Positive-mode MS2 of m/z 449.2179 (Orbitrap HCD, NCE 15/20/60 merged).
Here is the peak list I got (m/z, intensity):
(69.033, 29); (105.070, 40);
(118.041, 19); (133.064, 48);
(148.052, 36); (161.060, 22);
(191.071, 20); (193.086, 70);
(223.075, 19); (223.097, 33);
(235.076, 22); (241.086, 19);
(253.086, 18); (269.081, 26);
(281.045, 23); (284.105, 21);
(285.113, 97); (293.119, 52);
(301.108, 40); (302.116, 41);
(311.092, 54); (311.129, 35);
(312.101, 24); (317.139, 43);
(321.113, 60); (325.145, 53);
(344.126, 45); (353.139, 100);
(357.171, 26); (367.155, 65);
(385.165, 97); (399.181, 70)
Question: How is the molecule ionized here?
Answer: [M+H]+
Question: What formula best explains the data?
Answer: C24H32O8
Question: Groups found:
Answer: ketone, methoxy
Question: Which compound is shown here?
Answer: Asatone
Question: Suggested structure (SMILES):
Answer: C=CCC1=CC2(OC)C(=O)C(OC)(OC)C1C1C(OC)(OC)C(=O)C(OC)=CC12CC=C
Question: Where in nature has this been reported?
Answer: Asarum hexalobum, Asarum tamaense, Asarum subglobosum and 8 more
